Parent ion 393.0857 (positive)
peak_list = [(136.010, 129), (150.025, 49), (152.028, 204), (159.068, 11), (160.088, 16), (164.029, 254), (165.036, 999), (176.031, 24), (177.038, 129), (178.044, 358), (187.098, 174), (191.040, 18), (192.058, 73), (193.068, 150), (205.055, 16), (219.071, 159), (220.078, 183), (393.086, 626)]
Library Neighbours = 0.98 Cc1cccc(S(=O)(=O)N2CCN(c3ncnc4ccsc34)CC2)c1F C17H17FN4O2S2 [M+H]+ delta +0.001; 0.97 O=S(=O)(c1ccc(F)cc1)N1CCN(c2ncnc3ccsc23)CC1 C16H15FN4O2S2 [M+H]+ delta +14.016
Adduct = [M+H]+
Candidate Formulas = C16H16N4O6S (-1.6 ppm), C17H17FN4O2S2 (+1.9 ppm), C16H13F5N2O4 (-2.9 ppm), C14H13ClN8O4 (+9.2 ppm), C13H13N8O5P (+9.6 ppm); 202 CHNOPSFCl formulas within 10 ppm
Formula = C17H17FN4O2S2
Precursor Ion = C17H18FN4O2S2+
Rdbe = 11
Smiles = Cc1c(F)cccc1S(=O)(=O)N1CCN(c2ncnc3ccsc23)CC1
Instrument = Bruker timsTOF Pro 2
Collision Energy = 40 eV
Ccs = 185.6
